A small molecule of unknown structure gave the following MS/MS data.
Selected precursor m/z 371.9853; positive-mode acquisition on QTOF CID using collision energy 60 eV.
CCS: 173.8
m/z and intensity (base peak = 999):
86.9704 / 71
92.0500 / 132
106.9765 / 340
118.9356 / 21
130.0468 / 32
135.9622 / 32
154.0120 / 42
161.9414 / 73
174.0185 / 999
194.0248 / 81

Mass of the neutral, [M+H]+ basis: 371.9853 - 1.0073 = 370.9780 Da
Formula: C11H9ClF3N3O2S2, +0.9 ppm, RDBE 7 (one of 131 candidates at 10 ppm).
Subformula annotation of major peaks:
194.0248 C7H7F3NS+, loss of C4H3ClN2O2S
174.0185 C7H6F2NS+, loss of C4H4ClFN2O2S
161.9414 C4HClNO2S+, loss of C7H9F3N2S
154.0120 C7H5FNS+, loss of C4H5ClF2N2O2S
135.9622 C3H3ClNOS+, loss of C8H7F3N2OS
Bond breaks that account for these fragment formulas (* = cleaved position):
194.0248 *C(C)(C)c1nc(C(F)(F)F)cs1
161.9414 *C(=O)c1snc(O)c1Cl
135.9622 *c1snc(O)c1Cl
The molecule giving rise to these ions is CC(C)(NC(=O)c1snc(O)c1Cl)c1nc(C(F)(F)F)cs1 (C11H9ClF3N3O2S2).
